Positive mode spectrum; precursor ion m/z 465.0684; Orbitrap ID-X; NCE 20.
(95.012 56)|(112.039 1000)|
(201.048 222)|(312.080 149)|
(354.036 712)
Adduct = [M+H]+
Formula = C22H16N4O4S2
Fragments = 354.036 C17H12N3O2S2+; 312.080 C16H14N3O2S+; 112.039 C5H6NO2+; 95.012 C5H3O2+
Rdbe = 17
Smiles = O=C(NC(=S)Nc1cccc2c(NC(=S)NC(=O)c3ccco3)cccc12)c1ccco1
